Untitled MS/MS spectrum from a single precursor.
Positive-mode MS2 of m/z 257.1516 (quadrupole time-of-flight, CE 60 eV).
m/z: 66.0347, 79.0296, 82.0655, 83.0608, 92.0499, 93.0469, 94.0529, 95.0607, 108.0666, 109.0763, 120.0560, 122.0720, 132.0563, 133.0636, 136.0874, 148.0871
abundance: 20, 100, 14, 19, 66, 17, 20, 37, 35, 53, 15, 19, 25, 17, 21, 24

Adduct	[M+H]+
Precursor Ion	C13H17N6+
Fragments	132.0563 C7H6N3+; 95.0607 C5H7N2+; 79.0296 C4H3N2+
Formula	C13H16N6
Rdbe	9
Smiles	Cc1cc(N2CCN(c3cnccn3)CC2)ncn1
